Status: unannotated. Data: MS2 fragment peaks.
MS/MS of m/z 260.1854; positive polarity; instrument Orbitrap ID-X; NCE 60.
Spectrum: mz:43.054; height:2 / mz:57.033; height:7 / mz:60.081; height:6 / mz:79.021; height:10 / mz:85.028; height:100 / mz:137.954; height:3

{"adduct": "[M]+", "diagnostic_ions": "85.028 = acylcarnitine marker; 60.081 = protonated trimethylamine", "formula": "C13H26NO4+", "groups": "carboxylic acid, ester, quaternary ammonium", "smiles": "CCCCCC(=O)OC(CC(=O)O)C[N+](C)(C)C", "name": "(R)-3-CARBOXY-2-(HEXANOYLOXY)-N,N,N-TRIMETHYLPROPAN-1-AMINIUM", "reported_from": "Homo sapiens"}
